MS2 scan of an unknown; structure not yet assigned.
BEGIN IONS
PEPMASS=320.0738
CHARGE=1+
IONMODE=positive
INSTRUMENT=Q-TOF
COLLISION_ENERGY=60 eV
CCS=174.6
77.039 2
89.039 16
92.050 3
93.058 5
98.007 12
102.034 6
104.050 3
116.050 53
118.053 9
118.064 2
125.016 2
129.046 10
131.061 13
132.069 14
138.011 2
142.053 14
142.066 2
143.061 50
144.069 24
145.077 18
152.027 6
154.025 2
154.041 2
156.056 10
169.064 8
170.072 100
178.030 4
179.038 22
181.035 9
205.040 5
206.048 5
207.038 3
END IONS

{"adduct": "[M+H]+", "neutral_mass": "319.0658", "precursor_ion": "C14H15ClN5S+", "fragments": "170.072 C10H8N3+, 116.050 C8H6N+, 89.039 C7H5+", "formula": "C14H14ClN5S", "rdbe": "10", "groups": "secondary amine, pyridine, pyrazole, thiazole, aryl chloride", "name": "{[2-(4-chloro-1H-pyrazol-1-yl)-6-methylpyridin-3-yl]methyl}[(1,3-thiazol-5-yl)methyl]amine", "smiles": "Cc1ccc(CNCc2cncs2)c(-n2cc(Cl)cn2)n1"}
